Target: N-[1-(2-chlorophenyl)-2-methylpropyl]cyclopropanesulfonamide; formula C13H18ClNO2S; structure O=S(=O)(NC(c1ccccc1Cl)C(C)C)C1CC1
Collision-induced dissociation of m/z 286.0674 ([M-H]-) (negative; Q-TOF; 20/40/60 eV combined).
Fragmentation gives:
63.963 [2%]
105.002 [37%]
174.060 [33%]
243.013 [61%]
286.068 [100%]
